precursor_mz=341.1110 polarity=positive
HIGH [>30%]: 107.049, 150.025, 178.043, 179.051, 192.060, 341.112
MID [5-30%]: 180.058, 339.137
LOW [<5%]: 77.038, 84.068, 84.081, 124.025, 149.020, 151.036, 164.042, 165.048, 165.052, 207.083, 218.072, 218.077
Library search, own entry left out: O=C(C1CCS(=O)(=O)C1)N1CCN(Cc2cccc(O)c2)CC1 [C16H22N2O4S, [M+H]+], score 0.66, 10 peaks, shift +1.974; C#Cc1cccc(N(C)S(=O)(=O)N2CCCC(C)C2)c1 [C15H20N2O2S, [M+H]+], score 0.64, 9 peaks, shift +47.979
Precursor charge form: [M+H]+
Neutral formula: C14H20N4O2S2
For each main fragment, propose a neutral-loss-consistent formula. 192.060 C9H10N3S+, 180.058 C8H10N3S+, 178.043 C8H8N3S+, 150.025 C7H6N2S+, 84.081 C5H10N+, 84.068 C4H8N2+
Structural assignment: Cc1csc2ncnc(N3CCN(CCS(C)(=O)=O)CC3)c12
MS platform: Bruker timsTOF Pro 2
Which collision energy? stepped 20/40/60 eV
Collision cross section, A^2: 172.6
